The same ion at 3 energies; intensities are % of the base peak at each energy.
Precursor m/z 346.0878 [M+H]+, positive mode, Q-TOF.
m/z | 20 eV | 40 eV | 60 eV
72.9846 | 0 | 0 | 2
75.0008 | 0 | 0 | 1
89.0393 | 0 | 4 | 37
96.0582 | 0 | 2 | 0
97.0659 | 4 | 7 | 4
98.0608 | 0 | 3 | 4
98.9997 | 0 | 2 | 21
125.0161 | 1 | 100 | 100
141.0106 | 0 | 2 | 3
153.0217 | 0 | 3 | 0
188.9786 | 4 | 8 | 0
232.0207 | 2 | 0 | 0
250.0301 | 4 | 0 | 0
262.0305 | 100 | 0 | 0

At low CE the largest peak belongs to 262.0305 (C10H13ClNO3S+); by high CE, 125.0161 (C7H6Cl+) is largest.
FRAGMENTS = 262.0305 C10H13ClNO3S+, 125.0161 C7H6Cl+, 89.0393 C7H5+
FORMULA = C15H20ClNO4S
SMILES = Cc1cccc(Cl)c1S(=O)(=O)N1CCOC2(CCCOC2)C1
